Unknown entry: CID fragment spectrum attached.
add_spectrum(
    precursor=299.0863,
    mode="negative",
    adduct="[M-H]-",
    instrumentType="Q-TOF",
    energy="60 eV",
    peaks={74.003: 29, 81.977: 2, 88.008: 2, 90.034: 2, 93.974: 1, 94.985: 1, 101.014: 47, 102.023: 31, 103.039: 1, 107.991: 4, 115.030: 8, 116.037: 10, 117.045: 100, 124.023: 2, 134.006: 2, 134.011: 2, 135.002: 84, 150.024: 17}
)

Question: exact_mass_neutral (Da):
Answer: 300.0932
Question: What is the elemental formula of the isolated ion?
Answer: C16H15N2O2S-
Question: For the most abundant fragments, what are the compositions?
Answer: 150.024 C7H6N2S-, 135.002 C6H3N2S-, 107.991 C5H2NS-
Question: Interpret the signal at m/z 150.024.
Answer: C7H6N2S-
Question: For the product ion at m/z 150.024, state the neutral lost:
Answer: C9H9O2
Question: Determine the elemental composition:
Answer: C16H16N2O2S
Question: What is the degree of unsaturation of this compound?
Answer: 10
Question: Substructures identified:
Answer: amide; methoxy; nitrile; benzene ring; thiophene
Question: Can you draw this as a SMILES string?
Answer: CCc1cc(C#N)c(NC(=O)C(OC)c2ccccc2)s1
Question: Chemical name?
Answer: N-(3-cyano-5-ethylthiophen-2-yl)-2-methoxy-2-phenylacetamide
